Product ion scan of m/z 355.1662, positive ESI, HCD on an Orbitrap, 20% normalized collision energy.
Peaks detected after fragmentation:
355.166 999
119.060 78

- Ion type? [M+H]+
- Proposed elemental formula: C21H18N6
- Structure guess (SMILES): Nc1ccc(-c2nc(-c3ccc(N)cc3)nc(-c3ccc(N)cc3)n2)cc1
